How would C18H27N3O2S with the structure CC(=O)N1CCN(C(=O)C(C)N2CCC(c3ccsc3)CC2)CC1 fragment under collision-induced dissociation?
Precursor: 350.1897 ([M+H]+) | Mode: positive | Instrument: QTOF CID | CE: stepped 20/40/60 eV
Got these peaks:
350.1903 (49) 194.1005 (100) 137.0427 (4) 109.0117 (7) 97.0116 (2) 84.0820 (5)
CCS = 182.0
